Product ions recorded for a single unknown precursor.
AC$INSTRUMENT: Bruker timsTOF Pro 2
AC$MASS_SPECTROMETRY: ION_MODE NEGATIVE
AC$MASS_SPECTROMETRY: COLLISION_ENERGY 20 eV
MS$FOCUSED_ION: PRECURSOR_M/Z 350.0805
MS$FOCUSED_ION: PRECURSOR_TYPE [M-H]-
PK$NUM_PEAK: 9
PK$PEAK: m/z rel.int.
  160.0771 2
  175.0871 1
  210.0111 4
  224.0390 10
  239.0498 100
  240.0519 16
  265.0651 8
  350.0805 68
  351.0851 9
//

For [M-H]- the neutral molecule weighs 350.0805 + 1.0073 = 351.0878.
Elemental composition C15H17N3O5S (-3.2 ppm, RDBE 9), picked from 99 formulas within 10 ppm.
Taking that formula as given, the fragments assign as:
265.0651 C12H13N2O3S-, loss of C3H3NO2
239.0498 C10H11N2O3S-, loss of C5H5NO2
224.0390 C10H10NO3S-, loss of C5H6N2O2
Fragment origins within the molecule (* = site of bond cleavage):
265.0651 *CC(*)NS(=O)(=O)c1cccc(C(=O)NC2CC2)c1
239.0498 *NS(=O)(=O)c1cccc(C(=O)NC2CC2)c1
224.0390 *S(=O)(=O)c1cccc(C(=O)NC2CC2)c1
Formula C15H17N3O5S - structure CN1C(=O)CC(NS(=O)(=O)c2cccc(C(=O)NC3CC3)c2)C1=O.
